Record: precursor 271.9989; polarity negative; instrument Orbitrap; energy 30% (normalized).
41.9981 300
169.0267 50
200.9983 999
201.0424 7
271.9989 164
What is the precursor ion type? [M-H]-. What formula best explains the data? C11H6F3NO2S. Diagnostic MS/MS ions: 41.9981 = cyanate. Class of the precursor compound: Benzene and substituted derivatives / Trifluoromethylbenzenes. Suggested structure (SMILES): O=C1NC(=O)C(=Cc2cccc(C(F)(F)F)c2)S1. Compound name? TCS-PIM-1-4a.
